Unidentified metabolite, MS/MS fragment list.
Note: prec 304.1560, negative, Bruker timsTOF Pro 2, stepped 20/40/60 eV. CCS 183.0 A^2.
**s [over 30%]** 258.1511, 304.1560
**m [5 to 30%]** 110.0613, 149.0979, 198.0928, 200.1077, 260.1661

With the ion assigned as [M-H]-, the free molecule has mass 304.1560 + 1.0073 = 305.1633.
Within 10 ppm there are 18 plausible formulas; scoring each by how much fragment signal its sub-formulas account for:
C10H23N7O2S -0.4 ppm, 60%
C17H23NO4 +1.9 ppm, 89%
C14H24FNO5 -1.9 ppm, 60%
C12H24ClN5O2 +4.7 ppm, 43%
C11H24N5O3P +5.2 ppm, 55%
Best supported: C17H23NO4, mass error +1.9 ppm, RDBE 7.
Here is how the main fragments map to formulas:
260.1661 C16H22NO2-, loss of carbon dioxide (CO2)
258.1511 C16H20NO2-, loss of formic acid (or H2O + CO) (CH2O2)
200.1077 C13H14NO-, loss of C4H8O3
198.0928 C13H12NO-, loss of C4H10O3
149.0979 C10H13O-, loss of C7H9NO3
110.0613 C6H8NO-, loss of C11H14O3
The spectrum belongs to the C17H23NO4 compound C(OC(C)C)c1ccc(C(=O)N2CCCCC2C(=O)O)cc1.
